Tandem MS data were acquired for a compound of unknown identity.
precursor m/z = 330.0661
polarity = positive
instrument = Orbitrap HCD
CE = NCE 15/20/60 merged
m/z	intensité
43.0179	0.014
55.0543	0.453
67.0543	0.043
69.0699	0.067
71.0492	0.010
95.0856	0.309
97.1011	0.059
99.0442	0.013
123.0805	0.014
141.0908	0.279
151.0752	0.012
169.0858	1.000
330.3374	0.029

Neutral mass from [M+H]+: 330.0661 - 1.0073 = 329.0588 Da.
42 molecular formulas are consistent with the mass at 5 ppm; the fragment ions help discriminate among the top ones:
C9H14F2N3O6P 0.0 ppm, 100%
C10H14ClF2N3O5 -0.6 ppm, 100%
C15H17Cl2NO3 +0.8 ppm, 100%
Coverage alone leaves C15H17Cl2NO3 and C9H14F2N3O6P tied. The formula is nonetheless C15H17Cl2NO3 (+0.8 ppm, RDBE 7).
Product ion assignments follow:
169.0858 C9H13O3+, loss of C6H5Cl2N
141.0908 C8H13O2+, loss of C7H5Cl2NO
97.1011 C7H13+, loss of C8H5Cl2NO3
95.0856 C7H11+, loss of C8H7Cl2NO3
69.0699 C5H9+, loss of C10H9Cl2NO3
67.0543 C5H7+, loss of C10H11Cl2NO3
55.0543 C4H7+, loss of C11H11Cl2NO3
Substructure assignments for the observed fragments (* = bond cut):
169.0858 *C(=O)C(C)CC1CC(C)OC1=O
141.0908 *C(C)CC1CC(C)OC1=O
Structure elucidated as CC1CC(CC(C)C(=O)Nc2cc(Cl)ccc2Cl)C(=O)O1; its formula is C15H17Cl2NO3.
